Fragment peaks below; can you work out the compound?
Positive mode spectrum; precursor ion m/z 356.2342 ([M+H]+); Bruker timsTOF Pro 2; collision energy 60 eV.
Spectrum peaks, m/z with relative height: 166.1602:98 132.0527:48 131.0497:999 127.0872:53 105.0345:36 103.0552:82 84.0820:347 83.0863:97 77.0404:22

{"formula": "C21H29N3O2", "groups": "tertiary amine, urea, benzene ring, piperidine, furan", "smiles": "c1(CNC(=O)NC2CCN(C3CCCCC3)CC2)cc2ccccc2o1"}
